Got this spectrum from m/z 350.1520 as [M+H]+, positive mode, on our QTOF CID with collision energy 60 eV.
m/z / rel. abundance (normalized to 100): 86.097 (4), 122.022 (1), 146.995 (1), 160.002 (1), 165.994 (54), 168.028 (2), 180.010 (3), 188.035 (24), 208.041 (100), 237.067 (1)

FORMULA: C15H22F3N3OS
GROUPS: amide; primary amine; piperidine; thiazole; trifluoromethyl
NAME: (2S)-2-amino-4-methyl-1-{3-[4-(trifluoromethyl)-1,3-thiazol-2-yl]piperidin-1-yl}pentan-1-one
SMILES: CC(C)CC(N)C(=O)N1CCCC(c2nc(C(F)(F)F)cs2)C1
